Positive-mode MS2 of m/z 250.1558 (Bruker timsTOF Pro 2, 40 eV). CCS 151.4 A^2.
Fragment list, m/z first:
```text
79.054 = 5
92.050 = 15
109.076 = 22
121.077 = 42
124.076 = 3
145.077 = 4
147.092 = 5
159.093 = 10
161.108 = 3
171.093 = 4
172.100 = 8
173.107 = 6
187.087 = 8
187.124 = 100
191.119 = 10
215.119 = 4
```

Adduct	[M+H]+
Formula	C13H19N3O2
Rdbe	6
Groups	amide, alcohol, aniline nitrogen, pyridine, piperidine
Smiles	Cc1ccnc(N2CCCC(O)(CC(N)=O)C2)c1
